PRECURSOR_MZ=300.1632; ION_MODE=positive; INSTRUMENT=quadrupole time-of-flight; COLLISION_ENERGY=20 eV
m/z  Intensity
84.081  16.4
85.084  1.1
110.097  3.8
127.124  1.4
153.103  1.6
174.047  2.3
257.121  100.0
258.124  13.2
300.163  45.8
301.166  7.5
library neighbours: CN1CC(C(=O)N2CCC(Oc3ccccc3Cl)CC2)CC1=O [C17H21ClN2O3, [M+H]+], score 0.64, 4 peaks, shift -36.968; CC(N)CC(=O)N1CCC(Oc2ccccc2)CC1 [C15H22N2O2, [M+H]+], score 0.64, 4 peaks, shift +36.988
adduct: [M+H]+
candidate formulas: C13H19F2N5O (+0.5 ppm), C13H27F2NS2 (+2.1 ppm), C10H26ClN5OS (+4.2 ppm); 21 CHNOPSFCl formulas within 10 ppm
formula: C13H19F2N5O
precursor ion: C13H20F2N5O+
fragments: 257.121 C11H15F2N4O+, 110.097 C7H12N+, 84.081 C5H10N+
smiles: CN1CC=C(CNC(=O)Nc2cnn(CC(F)F)c2)CC1
name: 3-[1-(2,2-difluoroethyl)-1H-pyrazol-4-yl]-1-[(1-methyl-1,2,3,6-tetrahydropyridin-4-yl)methyl]urea
